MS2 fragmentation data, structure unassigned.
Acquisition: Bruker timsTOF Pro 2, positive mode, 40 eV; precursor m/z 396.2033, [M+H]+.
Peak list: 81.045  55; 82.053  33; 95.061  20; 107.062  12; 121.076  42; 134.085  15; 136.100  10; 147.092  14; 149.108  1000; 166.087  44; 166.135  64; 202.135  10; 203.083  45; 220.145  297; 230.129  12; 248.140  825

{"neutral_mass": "395.1957", "precursor_ion": "C21H26N5O3+", "fragments": "248.140 C13H18N3O2+; 220.145 C12H18N3O+; 203.083 C11H11N2O2+; 166.135 C9H16N3+; 149.108 C9H13N2+; 121.076 C7H9N2+; 82.053 C4H6N2+; 81.045 C4H5N2+", "formula": "C21H25N5O3", "rdbe": "12", "groups": "amide; methoxy; benzene ring; piperidine; imidazole", "smiles": "c1cc(OC)ccc1-c1noc(CCC(=O)N2CCC(Cc3ncc[nH]3)CC2)n1"}
